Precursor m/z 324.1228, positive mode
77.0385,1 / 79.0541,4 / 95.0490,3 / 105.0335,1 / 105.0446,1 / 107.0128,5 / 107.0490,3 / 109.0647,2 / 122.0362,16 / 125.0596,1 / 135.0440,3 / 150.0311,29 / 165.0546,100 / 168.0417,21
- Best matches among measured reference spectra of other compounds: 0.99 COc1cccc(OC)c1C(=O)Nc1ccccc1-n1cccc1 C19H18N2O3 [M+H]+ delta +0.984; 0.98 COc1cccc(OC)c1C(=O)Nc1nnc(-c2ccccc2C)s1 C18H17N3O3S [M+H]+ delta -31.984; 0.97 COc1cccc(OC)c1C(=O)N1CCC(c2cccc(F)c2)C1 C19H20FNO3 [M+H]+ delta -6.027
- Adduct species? [M+H]+
- Molecular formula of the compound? C19H17NO4
- Major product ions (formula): 168.0417 C8H8O4+; 165.0546 C9H9O3+; 150.0311 C8H6O3+; 122.0362 C7H6O2+; 79.0541 C6H7+
- Structural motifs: ester; methoxy; benzene ring; pyridine
- Can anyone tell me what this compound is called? GNF-Pf-1456
- Propose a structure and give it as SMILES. COc1cccc(OC)c1C(=O)Oc1cccc2ccc(C)nc12
- Instrument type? Orbitrap ID-X
- Energy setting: 60% (normalized)
